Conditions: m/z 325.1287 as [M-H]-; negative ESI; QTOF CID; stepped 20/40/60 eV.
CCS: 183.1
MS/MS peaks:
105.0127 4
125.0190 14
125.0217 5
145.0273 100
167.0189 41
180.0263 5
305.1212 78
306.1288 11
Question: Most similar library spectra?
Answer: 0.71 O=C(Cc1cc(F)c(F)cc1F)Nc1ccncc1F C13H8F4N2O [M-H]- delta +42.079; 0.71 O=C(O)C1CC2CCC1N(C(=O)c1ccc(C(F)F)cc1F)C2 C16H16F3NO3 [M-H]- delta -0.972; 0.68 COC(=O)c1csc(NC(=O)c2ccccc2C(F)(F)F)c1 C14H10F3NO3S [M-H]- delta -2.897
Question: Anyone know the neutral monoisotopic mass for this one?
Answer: 326.1354
Question: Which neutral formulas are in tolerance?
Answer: C10H23N4O6P (+1.4 ppm), C15H17F3N4O (+1.6 ppm), C11H19N8O2P (-2.7 ppm), C15H23ClN4S (+8.5 ppm); 48 CHNOPSFCl formulas within 10 ppm
Question: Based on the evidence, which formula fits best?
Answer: C15H17F3N4O
Question: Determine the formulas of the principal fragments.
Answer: 306.1288 C15H16F2N4O-, 305.1212 C15H15F2N4O-, 180.0263 C9H4F2NO-, 145.0273 C7H4F3-, 125.0190 C7H3F2-
Question: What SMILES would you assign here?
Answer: CC(C)c1nnc(CNC(=O)Cc2cc(F)c(F)cc2F)n1C
